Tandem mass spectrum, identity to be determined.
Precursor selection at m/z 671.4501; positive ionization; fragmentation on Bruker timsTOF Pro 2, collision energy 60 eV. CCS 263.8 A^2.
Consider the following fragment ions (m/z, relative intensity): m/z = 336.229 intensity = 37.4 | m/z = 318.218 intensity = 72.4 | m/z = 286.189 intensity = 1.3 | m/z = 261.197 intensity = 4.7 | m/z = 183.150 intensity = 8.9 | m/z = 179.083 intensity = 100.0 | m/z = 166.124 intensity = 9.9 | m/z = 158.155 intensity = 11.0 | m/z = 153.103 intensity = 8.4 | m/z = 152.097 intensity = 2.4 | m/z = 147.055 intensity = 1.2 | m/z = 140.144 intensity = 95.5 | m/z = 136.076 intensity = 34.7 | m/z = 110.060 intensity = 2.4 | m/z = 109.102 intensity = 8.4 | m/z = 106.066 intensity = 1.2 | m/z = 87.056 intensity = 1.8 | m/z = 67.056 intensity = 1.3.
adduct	[2M+H]+
formula	C18H29N3O3
smiles	COc1cnccc1C(C)NC(=O)N(C)CC1(O)CCCCCC1
